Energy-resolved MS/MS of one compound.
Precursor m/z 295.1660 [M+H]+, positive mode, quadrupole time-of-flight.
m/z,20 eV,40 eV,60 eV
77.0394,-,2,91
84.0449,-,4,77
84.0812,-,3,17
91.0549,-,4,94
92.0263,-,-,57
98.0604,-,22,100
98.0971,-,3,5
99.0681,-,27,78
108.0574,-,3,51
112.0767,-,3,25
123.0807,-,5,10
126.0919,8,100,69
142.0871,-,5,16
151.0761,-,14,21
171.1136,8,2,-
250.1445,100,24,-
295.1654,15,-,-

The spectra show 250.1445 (C14H20NO3+) as the strongest signal at low energy, with 98.0604 (C5H8NO+) taking its place at high energy.
formula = C15H22N2O4
smiles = COc1cccc(OCCN2CCOC(C)C2C(N)=O)c1
